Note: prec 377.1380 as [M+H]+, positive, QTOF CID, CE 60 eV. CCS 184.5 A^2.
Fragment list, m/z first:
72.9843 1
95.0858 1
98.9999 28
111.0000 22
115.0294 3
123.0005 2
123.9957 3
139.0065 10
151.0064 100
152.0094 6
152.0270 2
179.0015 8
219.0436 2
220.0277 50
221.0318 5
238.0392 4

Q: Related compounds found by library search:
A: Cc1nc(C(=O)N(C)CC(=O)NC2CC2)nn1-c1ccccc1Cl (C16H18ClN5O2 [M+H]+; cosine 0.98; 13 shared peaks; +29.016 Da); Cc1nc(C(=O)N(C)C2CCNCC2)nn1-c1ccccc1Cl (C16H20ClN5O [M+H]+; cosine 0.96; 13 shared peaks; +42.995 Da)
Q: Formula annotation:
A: C18H21ClN4O3
Q: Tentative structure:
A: O=C(O)CCC1CCCCN1C(=O)c1nc(C)n(-c2ccccc2Cl)n1
Q: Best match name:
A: 3-{1-[1-(2-chlorophenyl)-5-methyl-1H-1,2,4-triazole-3-carbonyl]piperidin-2-yl}propanoic acid
